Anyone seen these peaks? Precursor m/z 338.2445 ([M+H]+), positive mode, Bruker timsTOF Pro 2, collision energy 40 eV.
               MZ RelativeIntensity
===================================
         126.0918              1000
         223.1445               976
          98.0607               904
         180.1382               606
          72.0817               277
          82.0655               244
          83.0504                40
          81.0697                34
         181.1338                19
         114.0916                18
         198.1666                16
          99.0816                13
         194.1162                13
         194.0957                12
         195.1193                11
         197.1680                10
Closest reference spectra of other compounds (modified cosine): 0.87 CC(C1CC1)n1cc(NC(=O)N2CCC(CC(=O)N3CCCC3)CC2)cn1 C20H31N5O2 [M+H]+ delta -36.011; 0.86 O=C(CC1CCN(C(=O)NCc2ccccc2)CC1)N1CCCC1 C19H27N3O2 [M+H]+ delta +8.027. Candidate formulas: C18H31N3O3 (+2.0 ppm), C17H36ClNO3 (-3.4 ppm), C13H32ClN7O (+4.6 ppm), C14H27N9O (+10.0 ppm); 17 CHNOPSFCl formulas within 10 ppm. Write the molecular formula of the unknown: C18H31N3O3. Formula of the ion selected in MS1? C18H32N3O3+. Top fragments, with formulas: 223.1445 C12H19N2O2+; 180.1382 C11H18NO+; 126.0918 C7H12NO+; 98.0607 C5H8NO+; 72.0817 C4H10N+. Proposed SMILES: O=C(CC1CCN(C(=O)NC2CCC(O)CC2)CC1)N1CCCC1.
